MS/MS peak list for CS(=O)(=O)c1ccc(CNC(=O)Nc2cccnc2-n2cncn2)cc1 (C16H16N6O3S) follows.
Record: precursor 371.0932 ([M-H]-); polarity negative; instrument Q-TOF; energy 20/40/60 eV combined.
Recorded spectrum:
106.041 8 C5H4N3-
133.052 100
160.063 98 C7H6N5-
170.028 5 C7H8NO2S-
210.023 16 C9H8NO3S-
302.062 3 C14H12N3O3S-
371.093 13 C16H15N6O3S-
CCS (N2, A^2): 182.8
